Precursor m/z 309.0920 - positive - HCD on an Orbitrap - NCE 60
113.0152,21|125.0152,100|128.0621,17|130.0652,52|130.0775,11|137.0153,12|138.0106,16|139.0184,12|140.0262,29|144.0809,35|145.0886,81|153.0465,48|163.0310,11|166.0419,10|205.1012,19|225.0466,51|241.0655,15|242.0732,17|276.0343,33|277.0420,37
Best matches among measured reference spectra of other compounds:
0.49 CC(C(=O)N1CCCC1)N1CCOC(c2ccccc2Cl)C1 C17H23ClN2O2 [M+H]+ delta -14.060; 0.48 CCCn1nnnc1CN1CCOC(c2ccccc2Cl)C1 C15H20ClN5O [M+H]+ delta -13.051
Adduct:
[M+H]+
Formulas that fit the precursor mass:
C16H18Cl2N2 (+0.1 ppm), C19H13FO3 (-0.5 ppm), C9H19F3N2O2S2 (+2.3 ppm); 31 CHNOPSFCl formulas within 5 ppm
Molecular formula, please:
C16H18Cl2N2
Total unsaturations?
8
Functional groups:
primary amine, benzene ring, aryl chloride
Output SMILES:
CC(N)(c1ccc(Cl)cc1)C(C)(N)c1ccc(Cl)cc1
